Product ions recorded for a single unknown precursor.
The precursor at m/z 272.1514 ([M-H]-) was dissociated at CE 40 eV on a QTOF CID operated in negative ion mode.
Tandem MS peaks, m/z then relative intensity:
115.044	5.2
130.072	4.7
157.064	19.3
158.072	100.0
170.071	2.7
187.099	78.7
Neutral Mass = 273.1590
Precursor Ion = C14H18N5O-
Fragments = 187.099 C10H11N4-, 158.072 C9H8N3-
Formula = C14H19N5O
Rdbe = 8
Groups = amide; tertiary amine; benzene ring
Smiles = CN(C)CC(=O)NCCc1nc(-c2ccccc2)n[nH]1
